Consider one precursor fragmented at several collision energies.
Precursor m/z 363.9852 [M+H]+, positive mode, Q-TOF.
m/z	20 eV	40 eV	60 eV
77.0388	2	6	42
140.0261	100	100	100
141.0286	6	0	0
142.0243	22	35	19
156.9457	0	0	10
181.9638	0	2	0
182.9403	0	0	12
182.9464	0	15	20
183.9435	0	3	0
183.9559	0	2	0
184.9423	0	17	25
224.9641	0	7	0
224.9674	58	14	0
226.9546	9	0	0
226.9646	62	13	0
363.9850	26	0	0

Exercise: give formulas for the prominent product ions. 140.0261 C7H7ClN+; 77.0388 C6H5+. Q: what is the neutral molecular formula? C15H11BrClN3O. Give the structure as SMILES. Clc1ccccc1NCc1nnc(-c2ccccc2Br)o1.
